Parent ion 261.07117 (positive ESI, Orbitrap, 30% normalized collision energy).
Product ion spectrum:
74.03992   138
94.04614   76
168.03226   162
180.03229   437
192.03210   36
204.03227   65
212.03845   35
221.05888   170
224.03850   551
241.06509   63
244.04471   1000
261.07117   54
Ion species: [M+H]+. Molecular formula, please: C10H11ClF2N4. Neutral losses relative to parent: H3N (ammonia) to 244.04471. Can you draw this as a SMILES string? Cc1nc(NCC(F)(F)CN)c(Cl)cc1C#N.
